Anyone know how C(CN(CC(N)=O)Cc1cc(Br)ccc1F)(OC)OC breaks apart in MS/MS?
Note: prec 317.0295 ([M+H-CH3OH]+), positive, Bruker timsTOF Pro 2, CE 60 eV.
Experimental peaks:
m=186.9557 i=51 [C7H5BrF+]; m=149.0400 i=6; m=133.0452 i=12; m=121.0448 i=30; m=108.0373 i=100 [C7H5F+]; m=107.0294 i=52 [C7H4F+]; m=101.0389 i=9; m=86.0600 i=74 [C4H8NO+]; m=71.0362 i=8 [C3H5NO+]; m=70.0286 i=10 [C3H4NO+]
CCS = 159.6
